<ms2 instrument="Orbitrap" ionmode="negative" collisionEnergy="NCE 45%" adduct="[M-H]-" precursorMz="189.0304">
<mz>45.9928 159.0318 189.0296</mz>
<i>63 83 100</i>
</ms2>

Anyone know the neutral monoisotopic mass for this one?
190.0378
Assigned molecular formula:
C9H6N2O3
What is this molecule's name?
Nitroxoline
Translate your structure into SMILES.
O=[N+]([O-])c1ccc(O)c2ncccc12
